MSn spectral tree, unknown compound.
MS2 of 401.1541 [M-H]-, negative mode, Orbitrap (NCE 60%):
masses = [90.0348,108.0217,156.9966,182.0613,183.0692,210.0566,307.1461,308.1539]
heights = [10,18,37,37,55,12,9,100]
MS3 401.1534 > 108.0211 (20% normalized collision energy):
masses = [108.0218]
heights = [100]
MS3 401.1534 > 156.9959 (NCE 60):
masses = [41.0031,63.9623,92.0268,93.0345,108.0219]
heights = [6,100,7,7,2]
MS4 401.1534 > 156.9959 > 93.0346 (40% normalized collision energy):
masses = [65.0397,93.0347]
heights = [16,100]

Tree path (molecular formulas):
C21H25N2O4S- -(C15H20N2O)-> C6H5O3S- -(O2S)-> C6H5O-
Formula	C21H26N2O4S
Smiles	CCOc1ccc(S(=O)(=O)Nc2ccccc2C(=O)NC2CCCCC2)cc1
